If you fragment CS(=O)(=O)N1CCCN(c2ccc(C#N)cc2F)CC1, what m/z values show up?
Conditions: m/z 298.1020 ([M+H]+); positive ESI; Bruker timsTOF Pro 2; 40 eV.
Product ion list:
147.0368 27 C8H4FN2+ | 149.0510 69 C8H6FN2+ | 162.0590 29 C6H12NO2S+ | 163.0670 105 C9H8FN2+ | 175.0661 29 C10H8FN2+ | 177.0826 999 C10H10FN2+ | 189.0830 35 C11H10FN2+
CCS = 162.9
